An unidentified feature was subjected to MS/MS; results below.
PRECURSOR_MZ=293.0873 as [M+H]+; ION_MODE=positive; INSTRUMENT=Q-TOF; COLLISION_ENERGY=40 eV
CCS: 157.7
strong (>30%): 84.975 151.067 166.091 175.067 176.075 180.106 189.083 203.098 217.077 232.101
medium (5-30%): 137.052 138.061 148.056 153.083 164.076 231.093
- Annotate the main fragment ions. 176.075 C10H9FN2+, 175.067 C10H8FN2+, 151.067 C8H8FN2+
- Single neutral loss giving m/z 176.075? C3H5N2OS
- Determine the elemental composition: C13H13FN4OS
- double_bond_equivalents: 9
- Putative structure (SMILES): CN1CCCN(C(=O)c2csnn2)c2ccc(F)cc21
- Can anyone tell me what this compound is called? 7-fluoro-5-methyl-1-(1,2,3-thiadiazole-4-carbonyl)-2,3,4,5-tetrahydro-1H-1,5-benzodiazepine
